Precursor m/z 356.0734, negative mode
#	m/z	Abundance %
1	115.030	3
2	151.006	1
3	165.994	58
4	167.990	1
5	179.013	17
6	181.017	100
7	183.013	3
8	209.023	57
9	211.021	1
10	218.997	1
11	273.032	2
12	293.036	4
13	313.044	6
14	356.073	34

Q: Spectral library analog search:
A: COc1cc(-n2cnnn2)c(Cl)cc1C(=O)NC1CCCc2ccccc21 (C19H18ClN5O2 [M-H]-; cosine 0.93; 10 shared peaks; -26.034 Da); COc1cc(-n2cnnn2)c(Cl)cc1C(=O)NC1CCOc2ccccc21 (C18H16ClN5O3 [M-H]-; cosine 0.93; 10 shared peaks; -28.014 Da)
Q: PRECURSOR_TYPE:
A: [M-H]-
Q: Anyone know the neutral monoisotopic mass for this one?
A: 357.0804
Q: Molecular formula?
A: C14H14ClF2N5O2
Q: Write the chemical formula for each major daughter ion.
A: 209.023 C8H6ClN4O-; 179.013 C7H4ClN4-
Q: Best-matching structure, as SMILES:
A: n1ncn(-c2cc(OC)c(C(=O)NC3CCCC3(F)F)cc2Cl)n1
Q: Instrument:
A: Bruker timsTOF Pro 2
Q: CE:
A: 20 eV
Q: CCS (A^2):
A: 178.7
